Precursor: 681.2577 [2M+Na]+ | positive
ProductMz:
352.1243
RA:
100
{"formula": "C15H18F3N3O2", "instrument": "Bruker timsTOF Pro 2", "collision_energy": "20/40/60 eV combined", "ccs": "236.7"}
